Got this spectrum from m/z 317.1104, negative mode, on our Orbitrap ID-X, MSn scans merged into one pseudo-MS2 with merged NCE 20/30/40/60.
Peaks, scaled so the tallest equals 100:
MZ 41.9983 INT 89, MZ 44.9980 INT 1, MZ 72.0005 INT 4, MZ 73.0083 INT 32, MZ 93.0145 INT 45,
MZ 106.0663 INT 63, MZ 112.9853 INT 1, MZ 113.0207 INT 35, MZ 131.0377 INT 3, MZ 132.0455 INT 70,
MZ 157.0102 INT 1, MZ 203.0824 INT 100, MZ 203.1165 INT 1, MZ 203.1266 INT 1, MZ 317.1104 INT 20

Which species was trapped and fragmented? [M-H]-
Mass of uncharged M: 318.1180
Parent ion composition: C17H15F2N2O2-
The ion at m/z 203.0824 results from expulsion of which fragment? C6H4F2
Diagnostic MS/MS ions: 41.9983 = cyanate
Predicted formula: C17H16F2N2O2
What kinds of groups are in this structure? amide; benzene ring; aryl fluoride
Assigned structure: CCNC(=O)c1ccc(C)c(NC(=O)c2cccc(F)c2F)c1
